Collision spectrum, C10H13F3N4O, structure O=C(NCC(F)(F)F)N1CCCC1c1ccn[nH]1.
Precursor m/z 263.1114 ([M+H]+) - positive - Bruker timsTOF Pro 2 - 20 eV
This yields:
[100.037,27] C2H5F3N+|[119.060,36] C7H7N2+|[121.076,498] C7H9N2+|[136.087,38] C7H10N3+|[138.103,817] C7H12N3+|[164.082,1000] C8H10N3O+|[263.112,52] C10H14F3N4O+
CCS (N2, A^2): 152.1
